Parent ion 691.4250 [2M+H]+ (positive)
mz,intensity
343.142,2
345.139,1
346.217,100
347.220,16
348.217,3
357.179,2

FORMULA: C16H31N3O3S
INSTRUMENT: Bruker timsTOF Pro 2
COLLISION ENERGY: 20 eV
CCS: 260.7
